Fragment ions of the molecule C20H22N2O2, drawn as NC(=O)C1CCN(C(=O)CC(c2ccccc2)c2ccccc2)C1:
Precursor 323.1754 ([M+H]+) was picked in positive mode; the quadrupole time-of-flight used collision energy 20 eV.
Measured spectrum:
strong (>30%): 115.0870 [C5H11N2O+] 167.0862 [C13H11+] 323.1765 [C20H23N2O2+]
medium (5-30%): 98.0603 [C5H8NO+]
weak (<5%): 86.0603 [C4H8NO+] 264.0221 281.0489
